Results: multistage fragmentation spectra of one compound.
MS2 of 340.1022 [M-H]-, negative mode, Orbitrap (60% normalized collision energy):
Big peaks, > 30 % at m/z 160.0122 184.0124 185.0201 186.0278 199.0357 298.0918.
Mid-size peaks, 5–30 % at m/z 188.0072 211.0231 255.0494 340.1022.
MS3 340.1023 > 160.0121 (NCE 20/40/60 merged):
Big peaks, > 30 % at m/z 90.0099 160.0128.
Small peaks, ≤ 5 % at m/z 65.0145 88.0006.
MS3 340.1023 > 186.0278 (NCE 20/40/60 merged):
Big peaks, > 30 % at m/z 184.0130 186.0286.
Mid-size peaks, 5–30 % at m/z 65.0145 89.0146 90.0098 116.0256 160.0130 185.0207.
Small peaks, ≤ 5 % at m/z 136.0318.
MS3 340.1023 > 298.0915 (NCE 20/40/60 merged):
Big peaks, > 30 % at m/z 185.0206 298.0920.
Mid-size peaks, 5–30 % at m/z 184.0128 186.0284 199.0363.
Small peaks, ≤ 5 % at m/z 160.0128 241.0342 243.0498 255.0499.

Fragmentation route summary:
C14H13F3N5O2- -(C7H10N2O2)-> C7H3F3N3-
C14H13F3N5O2- -(C2H2O)-> C12H11F3N5O-
{"formula": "C14H14F3N5O2", "smiles": "CC(=O)N1CCN(C(=O)c2cncc3[nH]c(C(F)(F)F)nc23)CC1"}
